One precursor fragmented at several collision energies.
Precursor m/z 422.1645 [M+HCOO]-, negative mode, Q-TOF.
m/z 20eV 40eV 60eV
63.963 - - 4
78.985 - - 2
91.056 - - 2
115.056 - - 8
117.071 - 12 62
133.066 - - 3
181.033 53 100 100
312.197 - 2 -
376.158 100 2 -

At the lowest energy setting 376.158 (C20H26NO4S-) is the base peak; at the highest, 181.033 (C9H9O2S-) is.
Fragmentation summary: 376.158 C20H26NO4S-; 181.033 C9H9O2S-; 117.071 C9H9-. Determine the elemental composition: C20H27NO4S. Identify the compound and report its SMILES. O=C(NC1CCOC2(CCCCC2)C1)C1CCS(=O)(=O)c2ccccc21.
